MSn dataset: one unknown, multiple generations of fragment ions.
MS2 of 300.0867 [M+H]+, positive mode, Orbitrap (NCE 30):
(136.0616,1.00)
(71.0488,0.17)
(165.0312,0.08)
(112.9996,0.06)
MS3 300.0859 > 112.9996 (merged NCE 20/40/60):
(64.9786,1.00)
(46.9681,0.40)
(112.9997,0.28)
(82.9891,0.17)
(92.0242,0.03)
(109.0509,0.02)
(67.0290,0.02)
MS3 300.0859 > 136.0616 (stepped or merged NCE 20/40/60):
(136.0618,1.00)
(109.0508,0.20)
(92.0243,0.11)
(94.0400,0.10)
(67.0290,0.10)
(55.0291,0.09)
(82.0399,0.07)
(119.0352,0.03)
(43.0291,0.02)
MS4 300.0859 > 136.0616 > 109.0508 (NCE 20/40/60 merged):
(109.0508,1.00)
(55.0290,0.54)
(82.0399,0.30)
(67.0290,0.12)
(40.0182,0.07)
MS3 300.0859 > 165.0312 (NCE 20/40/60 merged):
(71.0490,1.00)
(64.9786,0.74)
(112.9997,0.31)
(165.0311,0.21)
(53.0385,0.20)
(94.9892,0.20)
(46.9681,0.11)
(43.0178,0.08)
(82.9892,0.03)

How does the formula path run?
C10H15N5O4P+ -(C9H9N5)-> CH6O4P+
C10H15N5O4P+ -(C5H9O4P)-> C5H6N5+ -(CHN)-> C4H5N4+
C10H15N5O4P+ -(C5H5N5)-> C5H10O4P+
FORMULA: C10H14N5O4P
CLASS: Purines and purine derivatives
SMILES: C(n1cnc2cnc(N)nc21)C1(OCP(=O)(O)O)CC1
NAME: Besifovir
